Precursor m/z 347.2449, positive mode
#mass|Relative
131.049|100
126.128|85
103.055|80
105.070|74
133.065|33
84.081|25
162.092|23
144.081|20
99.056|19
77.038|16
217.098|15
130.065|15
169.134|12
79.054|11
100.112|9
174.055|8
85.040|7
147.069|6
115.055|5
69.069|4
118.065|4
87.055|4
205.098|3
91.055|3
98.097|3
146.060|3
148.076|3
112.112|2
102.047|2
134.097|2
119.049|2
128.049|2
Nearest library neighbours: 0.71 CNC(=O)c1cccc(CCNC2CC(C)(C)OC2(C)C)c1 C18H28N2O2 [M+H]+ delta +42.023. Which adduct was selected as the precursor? [M+H]+. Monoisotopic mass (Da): 346.2369. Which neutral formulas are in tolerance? C19H30N4O2 (+2.2 ppm), C17H35N2O3P (-2.6 ppm), C15H26N10 (+9.9 ppm), C19H35FO2S (+9.9 ppm); 18 CHNOPSFCl formulas within 10 ppm. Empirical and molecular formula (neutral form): C19H30N4O2. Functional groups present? amide; tertiary amine; urea; benzene ring; piperidine. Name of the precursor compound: N-methyl-3-[2-({[2-(4-methylpiperidin-1-yl)ethyl]carbamoyl}amino)ethyl]benzamide. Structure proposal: CNC(=O)c1cccc(CCNC(=O)NCCN2CCC(C)CC2)c1. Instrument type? Bruker timsTOF Pro 2. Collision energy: 60 eV. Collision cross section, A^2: 182.0.
